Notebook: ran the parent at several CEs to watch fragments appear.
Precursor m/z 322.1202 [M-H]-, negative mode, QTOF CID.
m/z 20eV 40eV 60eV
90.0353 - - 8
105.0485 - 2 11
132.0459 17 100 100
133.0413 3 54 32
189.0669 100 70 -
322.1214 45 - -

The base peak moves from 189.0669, C10H9N2O2-, at the lowest energy to 132.0459, C8H6NO-, at the highest.
For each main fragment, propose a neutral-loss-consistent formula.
189.0669 C10H9N2O2-, 133.0413 C7H5N2O-, 132.0459 C8H6NO-
Which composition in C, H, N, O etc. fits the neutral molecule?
C18H17N3O3
Q: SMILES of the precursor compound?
CCC(=O)Nc1ccc(NC(=O)c2cc3nc(C)ccc3o2)cc1
